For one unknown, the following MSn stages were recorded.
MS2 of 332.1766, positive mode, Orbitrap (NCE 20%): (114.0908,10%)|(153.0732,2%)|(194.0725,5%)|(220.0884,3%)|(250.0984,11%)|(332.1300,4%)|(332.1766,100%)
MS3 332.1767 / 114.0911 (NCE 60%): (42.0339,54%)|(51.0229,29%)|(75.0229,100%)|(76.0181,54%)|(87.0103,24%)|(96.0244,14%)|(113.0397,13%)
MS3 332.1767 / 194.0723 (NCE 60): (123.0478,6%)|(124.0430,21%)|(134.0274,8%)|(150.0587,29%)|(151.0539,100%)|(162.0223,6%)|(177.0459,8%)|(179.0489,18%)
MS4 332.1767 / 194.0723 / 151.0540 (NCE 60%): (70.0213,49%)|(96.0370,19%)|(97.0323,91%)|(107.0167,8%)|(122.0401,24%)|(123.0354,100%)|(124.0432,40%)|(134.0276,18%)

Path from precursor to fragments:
C18H23FN3O2+, minus C12H11FN2O gives C6H12NO+
C18H23FN3O2+, minus C9H14O gives C9H9FN3O+, minus C2H3O gives C7H6FN3+
1. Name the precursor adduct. [M+H]+
2. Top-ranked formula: C18H22FN3O2
3. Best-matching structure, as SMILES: COc1ccc2c(NC3CCOC4(CCCC4)C3)ncnc2c1F
